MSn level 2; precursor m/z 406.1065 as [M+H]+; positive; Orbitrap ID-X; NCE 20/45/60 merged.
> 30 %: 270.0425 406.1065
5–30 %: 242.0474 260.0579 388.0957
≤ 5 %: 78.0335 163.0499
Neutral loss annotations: H2O (water) to 388.0957. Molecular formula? C21H16ClN5O2. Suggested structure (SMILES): CNC(=O)c1cc(C(=O)c2ccc3nc(Nc4ccc(Cl)cc4)[nH]c3c2)ccn1. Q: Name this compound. 4-{2-[(4-CHLOROPHENYL)AMINO]-1H-1,3-BENZODIAZOLE-5-CARBONYL}-N-METHYLPYRIDINE-2-CARBOXAMIDE.
